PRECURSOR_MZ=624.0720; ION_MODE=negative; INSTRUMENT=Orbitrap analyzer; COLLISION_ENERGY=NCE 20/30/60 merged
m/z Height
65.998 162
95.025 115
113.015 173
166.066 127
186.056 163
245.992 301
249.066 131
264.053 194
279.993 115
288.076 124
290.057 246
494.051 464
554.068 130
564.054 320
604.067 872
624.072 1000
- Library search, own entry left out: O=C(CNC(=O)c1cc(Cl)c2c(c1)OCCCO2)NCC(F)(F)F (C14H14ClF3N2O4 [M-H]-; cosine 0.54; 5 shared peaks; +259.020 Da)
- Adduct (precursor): [M-H]-
- Which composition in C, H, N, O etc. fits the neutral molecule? C26H17ClF9N3O3
- Formula, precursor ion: C26H16ClF9N3O3-
- Based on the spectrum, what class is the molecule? Benzenoids > Naphthalenes > Naphthalenecarboxylic acids and derivatives
- Give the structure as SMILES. O=C(CNC(=O)c1ccc(C2=NOC(c3cc(Cl)cc(C(F)(F)F)c3)(C(F)(F)F)C2)c2ccccc12)NCC(F)(F)F
- Name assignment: Afoxolaner
